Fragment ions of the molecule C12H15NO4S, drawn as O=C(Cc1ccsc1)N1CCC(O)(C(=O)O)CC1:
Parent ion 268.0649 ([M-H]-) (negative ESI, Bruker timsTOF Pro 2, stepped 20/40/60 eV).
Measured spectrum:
```text
98.060 <67> = C5H8NO-
140.017 <50> = C6H6NOS-
144.067 <1000> = C6H10NO3-
268.065 <320> = C12H14NO4S-
```
Ion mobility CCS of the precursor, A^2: 175.2
